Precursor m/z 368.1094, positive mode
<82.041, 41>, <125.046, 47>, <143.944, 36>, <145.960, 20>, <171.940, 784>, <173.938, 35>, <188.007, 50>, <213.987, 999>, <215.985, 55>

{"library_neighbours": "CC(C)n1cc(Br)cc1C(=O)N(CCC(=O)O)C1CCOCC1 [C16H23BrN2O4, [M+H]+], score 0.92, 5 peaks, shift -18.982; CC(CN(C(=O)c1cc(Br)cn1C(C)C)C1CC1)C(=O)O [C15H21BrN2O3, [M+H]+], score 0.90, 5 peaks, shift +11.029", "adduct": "[M+H]+", "neutral_mass": "367.1008", "formula": "C15H22BrN5O", "smiles": "CC(C)n1cc(Br)cc1C(=O)NCc1ncnn1C(C)(C)C", "instrument": "Bruker timsTOF Pro 2", "collision_energy": "40 eV", "ccs": "187.2"}
